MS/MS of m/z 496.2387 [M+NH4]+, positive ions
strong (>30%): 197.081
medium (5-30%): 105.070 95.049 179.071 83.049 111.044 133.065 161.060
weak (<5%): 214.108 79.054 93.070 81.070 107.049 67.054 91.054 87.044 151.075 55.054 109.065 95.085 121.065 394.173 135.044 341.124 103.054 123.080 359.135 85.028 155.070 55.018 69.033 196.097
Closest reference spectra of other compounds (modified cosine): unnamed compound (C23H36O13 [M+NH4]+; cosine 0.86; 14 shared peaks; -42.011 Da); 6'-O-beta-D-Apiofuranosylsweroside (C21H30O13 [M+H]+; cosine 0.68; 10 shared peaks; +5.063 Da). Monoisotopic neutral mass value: 478.2050. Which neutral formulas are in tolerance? C21H34O12 (-0.3 ppm), C17H30F4N4O7 (-0.4 ppm), C17H31ClN8O6 (-1.3 ppm), C23H34ClF3N2OS (+3.4 ppm), C16H36FN4O7PS (+4.7 ppm); 124 CHNOPSFCl formulas within 5 ppm. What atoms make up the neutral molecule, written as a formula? C21H34O12. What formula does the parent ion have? C21H38NO12+. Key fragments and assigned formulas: 197.081 C10H13O4+, 179.071 C10H11O3+, 161.060 C10H9O2+, 133.065 C9H9O+, 111.044 C6H7O2+, 105.070 C8H9+, 95.049 C6H7O+, 83.049 C5H7O+. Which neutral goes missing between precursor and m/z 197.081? C11H25NO8. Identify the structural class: Prenol lipids / Terpene glycosides. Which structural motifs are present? ester, alcohol, glycoside. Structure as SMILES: CC(C)CC(=O)OC1OC=C(COC2OC(CO)C(O)C(O)C2O)C2CC(O)C(O)(CO)C12. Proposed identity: Kanokoside B. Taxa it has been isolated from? Viburnum suspensum, Viburnum tinus. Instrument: Orbitrap ID-X. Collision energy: NCE 15/20/60 merged.
